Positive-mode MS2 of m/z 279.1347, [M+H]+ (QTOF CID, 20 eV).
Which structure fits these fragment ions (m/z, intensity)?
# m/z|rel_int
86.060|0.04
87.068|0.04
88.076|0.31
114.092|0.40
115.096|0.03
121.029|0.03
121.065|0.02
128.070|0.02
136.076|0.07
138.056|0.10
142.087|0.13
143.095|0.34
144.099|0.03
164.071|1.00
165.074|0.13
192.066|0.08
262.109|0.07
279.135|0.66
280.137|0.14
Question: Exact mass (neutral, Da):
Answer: 278.1267
Question: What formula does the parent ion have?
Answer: C14H19N2O4+
Question: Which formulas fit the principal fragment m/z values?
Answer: 164.071 C9H10NO2+; 143.095 C7H13NO2+; 142.087 C7H12NO2+; 114.092 C6H12NO+; 88.076 C4H10NO+
Question: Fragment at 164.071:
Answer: C9H10NO2+
Question: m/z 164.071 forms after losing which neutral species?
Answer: C5H9NO2
Question: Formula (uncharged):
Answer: C14H18N2O4
Question: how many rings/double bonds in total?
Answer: 7
Question: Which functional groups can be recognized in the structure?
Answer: amide; benzene ring; morpholine
Question: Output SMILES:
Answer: CC(Oc1ccc(C(N)=O)cc1)C(=O)N1CCOCC1
